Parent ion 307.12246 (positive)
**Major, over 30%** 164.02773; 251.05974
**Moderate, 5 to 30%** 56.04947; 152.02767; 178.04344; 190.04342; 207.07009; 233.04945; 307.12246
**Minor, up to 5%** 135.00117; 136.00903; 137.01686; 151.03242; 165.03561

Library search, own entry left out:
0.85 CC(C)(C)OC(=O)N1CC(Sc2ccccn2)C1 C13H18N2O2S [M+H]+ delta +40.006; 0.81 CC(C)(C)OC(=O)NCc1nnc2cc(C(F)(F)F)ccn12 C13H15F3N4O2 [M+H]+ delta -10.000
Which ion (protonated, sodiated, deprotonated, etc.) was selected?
[M+H]+
Neutral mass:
306.1150
Q: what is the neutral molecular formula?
C14H18N4O2S
Precursor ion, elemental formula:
C14H19N4O2S+
Losses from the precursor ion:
C4H8 (butene) to 251.05974, C5H8O2 (a Boc group, as isobutene + CO2) to 207.07009
Which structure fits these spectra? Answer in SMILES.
CC(C)(C)OC(=O)NC1CN(c2ncnc3ccsc23)C1
MS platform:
Orbitrap ID-X
Which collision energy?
NCE 15/20/60 merged
